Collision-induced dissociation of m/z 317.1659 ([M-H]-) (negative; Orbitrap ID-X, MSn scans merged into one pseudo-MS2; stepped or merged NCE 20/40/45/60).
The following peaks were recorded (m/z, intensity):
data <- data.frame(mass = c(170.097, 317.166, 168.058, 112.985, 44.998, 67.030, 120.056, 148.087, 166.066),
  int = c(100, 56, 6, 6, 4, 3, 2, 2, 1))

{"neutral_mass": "318.1732", "formula": "C21H22N2O", "precursor_ion": "C21H21N2O-", "groups": "amide, benzene ring, pyridine", "smiles": "CCc1nc2ccccc2c(C(=O)Nc2c(C)cccc2C)c1C"}
